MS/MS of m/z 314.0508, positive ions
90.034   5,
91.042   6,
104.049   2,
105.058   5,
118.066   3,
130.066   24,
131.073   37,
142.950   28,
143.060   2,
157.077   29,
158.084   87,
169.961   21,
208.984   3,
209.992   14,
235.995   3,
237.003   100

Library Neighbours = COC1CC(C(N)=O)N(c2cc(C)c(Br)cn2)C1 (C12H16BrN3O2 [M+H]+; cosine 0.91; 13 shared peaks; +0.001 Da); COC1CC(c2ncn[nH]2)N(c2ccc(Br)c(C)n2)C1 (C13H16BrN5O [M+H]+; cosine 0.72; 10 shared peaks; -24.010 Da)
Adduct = [M+H]+
Formula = C12H16BrN3O2
Fragments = 237.003 C10H10BrN2+, 209.992 C9H9BrN+, 169.961 C6H5BrN+, 158.084 C10H10N2+, 157.077 C10H9N2+, 105.058 C7H7N+, 91.042 C6H5N+, 90.034 C6H4N+
Groups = amide, methoxy, pyridine, pyrrolidine, aryl bromide
Smiles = COC1CC(C(N)=O)N(c2ccc(Br)c(C)n2)C1
Instrument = Bruker timsTOF Pro 2
Collision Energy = 60 eV
Ccs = 158.0
